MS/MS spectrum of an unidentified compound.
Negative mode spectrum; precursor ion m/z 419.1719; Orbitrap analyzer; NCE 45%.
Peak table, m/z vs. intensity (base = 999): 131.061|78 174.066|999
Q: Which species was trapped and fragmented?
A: [M-H]-
Q: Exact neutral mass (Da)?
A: 420.1798
Q: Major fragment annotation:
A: 131.061 C8H7N2-
Q: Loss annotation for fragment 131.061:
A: C15H16N2O4
Q: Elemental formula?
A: C23H24N4O4
Q: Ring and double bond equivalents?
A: 14
Q: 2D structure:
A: Cc1ccccc1-c1noc(N2CCC(C(=O)NCc3ccc4c(c3)OCO4)CC2)n1
Q: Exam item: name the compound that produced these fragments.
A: N-[(2H-1,3-BENZODIOXOL-5-YL)METHYL]-1-[3-(2-METHYLPHENYL)-1,2,4-OXADIAZOL-5-YL]PIPERIDINE-4-CARBOXAMIDE
